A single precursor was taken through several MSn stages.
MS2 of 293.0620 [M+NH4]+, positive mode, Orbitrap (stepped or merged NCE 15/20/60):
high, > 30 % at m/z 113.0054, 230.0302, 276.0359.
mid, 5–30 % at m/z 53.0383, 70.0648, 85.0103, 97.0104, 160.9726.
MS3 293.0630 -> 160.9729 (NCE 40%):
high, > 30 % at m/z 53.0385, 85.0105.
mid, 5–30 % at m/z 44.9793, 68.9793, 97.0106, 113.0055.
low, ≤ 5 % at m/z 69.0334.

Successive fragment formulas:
C10H17N2O4S2+ -(C5H12N2O2)-> C5H5O2S2+
1. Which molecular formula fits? C10H13NO4S2
2. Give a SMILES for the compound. Cc1ccc(S(=O)(=O)N2CCCC2C(=O)O)s1
3. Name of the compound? 1-[(5-methylthiophen-2-yl)sulfonyl]pyrrolidine-2-carboxylic acid
